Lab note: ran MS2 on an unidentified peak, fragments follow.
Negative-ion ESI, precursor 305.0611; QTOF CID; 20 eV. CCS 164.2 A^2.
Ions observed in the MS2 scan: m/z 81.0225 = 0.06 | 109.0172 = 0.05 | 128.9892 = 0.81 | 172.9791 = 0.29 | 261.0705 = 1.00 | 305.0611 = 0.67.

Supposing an [M-H]- ion, M works out to 305.0611 + 1.0073 = 306.0684 Da.
71 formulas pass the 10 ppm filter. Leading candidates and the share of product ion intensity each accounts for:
C9H17F3N2O2S2 +0.1 ppm, 53%
C11H15FN2O5S -0.6 ppm, 55%
C12H8F2N6O2 +2.3 ppm, 50%
C8H13F3N2O7 +2.9 ppm, 48%
C14H14N2O4S +3.1 ppm, 100%
best_formula=C14H14N2O4S ppm_error=+3.1 rdbe=9
Fragments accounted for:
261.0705 C13H13N2O2S-, loss of carbon dioxide (CO2)
172.9791 C5H3NO4S-, loss of C9H10N
128.9892 C4H3NO2S-, loss of C10H10NO2
109.0172 C5H3NO2-, loss of C9H10NO2S
81.0225 C4H3NO-, loss of C10H10NO3S
Annotated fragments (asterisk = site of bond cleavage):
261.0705 *c1cc(S(=O)(=O)N2CCc3c(C)cccc32)c[nH]1
172.9791 *S(=O)(=O)c1c[nH]c(C(=O)O)c1
128.9892 *c1cc(S(*)(=O)=O)c[nH]1
109.0172 *c1c[nH]c(C(=O)O)c1
All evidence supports C14H14N2O4S with the connectivity Cc1cccc2c1CCN2S(=O)(=O)c1c[nH]c(C(=O)O)c1.
